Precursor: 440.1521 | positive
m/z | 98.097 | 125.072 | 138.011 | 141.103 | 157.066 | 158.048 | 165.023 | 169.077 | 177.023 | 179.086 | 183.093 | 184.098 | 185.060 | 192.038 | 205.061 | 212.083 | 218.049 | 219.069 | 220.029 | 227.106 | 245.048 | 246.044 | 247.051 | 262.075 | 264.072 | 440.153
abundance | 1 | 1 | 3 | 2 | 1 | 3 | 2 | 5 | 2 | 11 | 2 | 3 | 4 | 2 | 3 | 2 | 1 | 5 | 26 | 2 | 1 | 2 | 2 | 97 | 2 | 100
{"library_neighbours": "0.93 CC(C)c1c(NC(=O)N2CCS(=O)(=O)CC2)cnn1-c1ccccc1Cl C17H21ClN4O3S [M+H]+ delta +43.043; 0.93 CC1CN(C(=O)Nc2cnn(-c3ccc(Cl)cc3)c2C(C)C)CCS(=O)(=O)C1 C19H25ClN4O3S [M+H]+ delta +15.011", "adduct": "[M+H]+", "formula": "C19H26ClN5O3S", "fragments": "219.069 C12H12ClN2+", "smiles": "CCNS(=O)(=O)C1CCN(C(=O)Nc2cnn(-c3ccccc3Cl)c2C(C)C)C1", "instrument": "Bruker timsTOF Pro 2", "collision_energy": "stepped 20/40/60 eV", "ccs": "204.5"}
